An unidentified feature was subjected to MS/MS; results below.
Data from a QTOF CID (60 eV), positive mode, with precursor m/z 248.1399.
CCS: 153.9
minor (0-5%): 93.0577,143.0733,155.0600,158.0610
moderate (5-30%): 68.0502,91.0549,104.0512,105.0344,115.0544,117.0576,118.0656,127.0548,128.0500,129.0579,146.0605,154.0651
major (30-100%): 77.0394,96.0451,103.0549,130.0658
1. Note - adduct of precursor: [M+H]+
2. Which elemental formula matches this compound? C13H17N3O2
3. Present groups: amide; lactam; aniline nitrogen; benzene ring
4. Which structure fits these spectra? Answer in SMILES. CNC(=O)c1ccccc1NC1CCN(C)C1=O
5. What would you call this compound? N-methyl-2-[(1-methyl-2-oxopyrrolidin-3-yl)amino]benzamide
